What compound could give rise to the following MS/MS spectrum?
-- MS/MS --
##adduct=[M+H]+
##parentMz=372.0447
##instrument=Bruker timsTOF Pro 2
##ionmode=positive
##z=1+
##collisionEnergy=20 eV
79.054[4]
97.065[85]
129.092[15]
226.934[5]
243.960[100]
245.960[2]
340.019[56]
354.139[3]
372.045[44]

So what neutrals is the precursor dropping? CH4O (methanol) to 340.019. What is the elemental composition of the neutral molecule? C15H18BrNO5. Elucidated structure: COCC1(NC(=O)c2cc(Br)cc(C(=O)O)c2)CCOCC1.
